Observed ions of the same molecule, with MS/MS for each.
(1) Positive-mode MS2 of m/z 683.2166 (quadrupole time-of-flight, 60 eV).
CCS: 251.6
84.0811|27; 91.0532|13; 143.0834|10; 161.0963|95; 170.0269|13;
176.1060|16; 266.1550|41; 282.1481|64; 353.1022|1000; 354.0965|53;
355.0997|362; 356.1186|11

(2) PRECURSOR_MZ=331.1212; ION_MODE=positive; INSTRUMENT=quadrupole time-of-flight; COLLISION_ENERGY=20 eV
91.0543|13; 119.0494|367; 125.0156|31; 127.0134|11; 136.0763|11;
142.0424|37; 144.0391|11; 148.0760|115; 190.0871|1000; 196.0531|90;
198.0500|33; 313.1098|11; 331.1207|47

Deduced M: 330.1137 from 683.2166 as [2M+Na]+; 330.1139 from 331.1212 as [M+H]+.
What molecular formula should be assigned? C18H19ClN2O2. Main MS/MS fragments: from the [2M+Na]+ precursor, 353.1022 C18H19ClN2NaO2+. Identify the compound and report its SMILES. Cc1cccc(C(=O)NCCC(=O)NCc2ccccc2Cl)c1. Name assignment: N-[(2-chlorophenyl)methyl]-3-[(3-methylphenyl)formamido]propanamide.
